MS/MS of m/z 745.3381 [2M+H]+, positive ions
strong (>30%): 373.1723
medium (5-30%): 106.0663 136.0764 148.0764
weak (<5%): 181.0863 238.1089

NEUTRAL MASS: 372.1649
FORMULA: C21H22F2N2O2
FRAGMENTS: 373.1723 C21H23F2N2O2+
NAME: 1-(3,5-difluorophenyl)-N-[(4-acetamidophenyl)methyl]cyclopentane-1-carboxamide
SMILES: c1(F)cc(F)cc(C2(C(=O)NCc3ccc(NC(C)=O)cc3)CCCC2)c1
INSTRUMENT: Bruker timsTOF Pro 2
COLLISION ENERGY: 20/40/60 eV combined
CCS: 252.2
